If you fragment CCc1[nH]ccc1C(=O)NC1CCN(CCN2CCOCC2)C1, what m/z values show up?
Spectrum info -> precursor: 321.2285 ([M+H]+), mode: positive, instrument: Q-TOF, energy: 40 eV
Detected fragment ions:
[70.066, 3%] C4H8N+,[94.066, 6%] C6H8N+
[96.081, 11%] C6H10N+,[107.037, 3%]
[113.108, 7%] C6H13N2+,[114.092, 64%] C6H12NO+
[122.061, 100%] C7H8NO+,[200.176, 2%] C10H22N3O+
[234.161, 15%] C13H20N3O+
